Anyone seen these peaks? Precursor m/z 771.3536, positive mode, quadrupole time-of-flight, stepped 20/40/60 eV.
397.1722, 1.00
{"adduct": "[2M+Na]+", "formula": "C18H25F3N2O3"}
